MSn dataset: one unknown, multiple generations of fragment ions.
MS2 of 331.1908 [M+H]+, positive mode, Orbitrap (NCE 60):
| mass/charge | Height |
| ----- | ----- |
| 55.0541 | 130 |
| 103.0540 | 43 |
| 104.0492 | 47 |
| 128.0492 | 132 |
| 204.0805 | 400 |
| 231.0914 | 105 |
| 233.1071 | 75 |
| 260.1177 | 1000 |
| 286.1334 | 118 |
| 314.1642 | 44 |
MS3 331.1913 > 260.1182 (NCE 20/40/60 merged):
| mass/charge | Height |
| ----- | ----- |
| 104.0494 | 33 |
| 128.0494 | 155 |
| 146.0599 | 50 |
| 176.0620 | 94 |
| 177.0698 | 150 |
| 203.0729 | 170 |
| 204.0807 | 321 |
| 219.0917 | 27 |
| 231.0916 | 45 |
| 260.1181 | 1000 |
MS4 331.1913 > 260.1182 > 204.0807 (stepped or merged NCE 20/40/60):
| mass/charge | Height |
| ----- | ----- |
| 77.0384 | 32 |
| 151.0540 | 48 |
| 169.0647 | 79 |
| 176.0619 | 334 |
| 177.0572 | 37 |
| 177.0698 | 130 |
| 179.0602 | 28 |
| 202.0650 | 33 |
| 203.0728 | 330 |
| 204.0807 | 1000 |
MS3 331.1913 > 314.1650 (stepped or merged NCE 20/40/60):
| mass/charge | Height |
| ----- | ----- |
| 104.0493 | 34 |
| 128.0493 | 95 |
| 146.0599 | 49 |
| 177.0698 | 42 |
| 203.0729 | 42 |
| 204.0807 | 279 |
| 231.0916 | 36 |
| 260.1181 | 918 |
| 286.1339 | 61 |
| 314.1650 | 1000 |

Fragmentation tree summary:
C21H23N4+ -(C4H9N)-> C17H14N3+ -(C2H4N2)-> C15H10N+
C21H23N4+ -(H3N)-> C21H20N3+
1. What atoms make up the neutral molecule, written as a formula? C21H22N4
2. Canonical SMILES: NC1CCN(c2cnc(-c3ccccc3)c(-c3ccccc3)n2)CC1
3. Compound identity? 1-(5,6-DIPHENYLPYRAZIN-2-YL)PIPERIDIN-4-AMINE
